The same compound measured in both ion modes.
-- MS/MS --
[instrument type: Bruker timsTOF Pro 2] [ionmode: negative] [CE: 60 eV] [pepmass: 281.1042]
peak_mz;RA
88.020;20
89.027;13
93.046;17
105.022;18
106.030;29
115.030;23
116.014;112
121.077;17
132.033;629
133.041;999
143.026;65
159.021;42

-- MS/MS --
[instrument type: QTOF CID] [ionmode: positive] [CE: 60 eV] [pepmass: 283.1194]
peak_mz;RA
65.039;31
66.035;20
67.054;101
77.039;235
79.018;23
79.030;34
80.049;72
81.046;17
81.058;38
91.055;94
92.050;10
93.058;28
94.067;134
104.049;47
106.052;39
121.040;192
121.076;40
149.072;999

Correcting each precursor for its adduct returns 282.1115 from 281.1042 as [M-H]-; 282.1121 from 283.1194 as [M+H]+.
Question: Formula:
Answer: C15H14N4O2
Question: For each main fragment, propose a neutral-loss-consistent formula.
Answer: from the [M-H]- precursor, 159.021 C8H3N2O2-, 143.026 C8H3N2O-, 133.041 C7H5N2O-, 132.033 C7H4N2O-, 116.014 C7H2NO-
Question: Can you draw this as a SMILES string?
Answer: N#Cc1ccc(O)c(NC(=O)c2[nH]nc3c2CCCC3)c1
